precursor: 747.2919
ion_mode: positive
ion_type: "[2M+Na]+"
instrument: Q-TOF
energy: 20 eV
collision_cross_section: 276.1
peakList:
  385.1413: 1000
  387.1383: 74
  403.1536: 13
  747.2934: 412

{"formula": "C18H23ClN4O2", "rdbe": "9"}
